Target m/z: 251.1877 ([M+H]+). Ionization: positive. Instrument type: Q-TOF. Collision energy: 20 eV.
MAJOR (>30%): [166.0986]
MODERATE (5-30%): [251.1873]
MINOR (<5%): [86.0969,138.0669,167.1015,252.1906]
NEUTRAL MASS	250.1794
FORMULA	C13H22N4O
SMILES	CCN(C(=O)Nc1c(C)nn(CC)c1C)C1CC1
